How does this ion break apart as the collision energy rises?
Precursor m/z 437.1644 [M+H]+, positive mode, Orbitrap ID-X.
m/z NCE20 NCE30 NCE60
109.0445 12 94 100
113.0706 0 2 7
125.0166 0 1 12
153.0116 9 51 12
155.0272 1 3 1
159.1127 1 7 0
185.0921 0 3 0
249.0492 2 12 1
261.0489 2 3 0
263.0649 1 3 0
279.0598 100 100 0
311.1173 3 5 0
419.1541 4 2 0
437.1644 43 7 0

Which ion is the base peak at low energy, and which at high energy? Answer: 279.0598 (C13H12FN2O2S+) and 109.0445 (C7H6F+), respectively.
Fragments: 279.0598 C13H12FN2O2S+; 249.0492 C12H10FN2OS+; 153.0116 C6H5N2OS+; 125.0166 C5H5N2S+; 109.0445 C7H6F+
Formula: C20H25FN4O4S
Smiles: CCOC(=O)N1CCN(C(=O)CSc2ncc(CO)n2Cc2ccc(F)cc2)CC1
